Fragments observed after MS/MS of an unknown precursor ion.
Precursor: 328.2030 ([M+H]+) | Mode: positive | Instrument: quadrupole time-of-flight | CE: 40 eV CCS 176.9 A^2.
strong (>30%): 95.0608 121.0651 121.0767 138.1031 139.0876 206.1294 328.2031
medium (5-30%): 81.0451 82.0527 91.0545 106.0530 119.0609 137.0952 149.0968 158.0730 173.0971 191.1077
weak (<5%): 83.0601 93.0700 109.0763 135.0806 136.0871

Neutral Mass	327.1947
Precursor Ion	C19H26N3O2+
Fragments	206.1294 C11H16N3O+; 138.1031 C7H12N3+; 121.0767 C7H9N2+; 121.0651 C8H9O+; 95.0608 C5H7N2+
Diagnostic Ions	91.0545 = benzyl/tropylium
Formula	C19H25N3O2
Rdbe	9
Groups	amide; methoxy; benzene ring; imidazole
Smiles	COc1ccccc1CC(C)CC(=O)NC1CCc2nccn2C1
Name	N-{5H,6H,7H,8H-imidazo[1,2-a]pyridin-6-yl}-4-(2-methoxyphenyl)-3-methylbutanamide
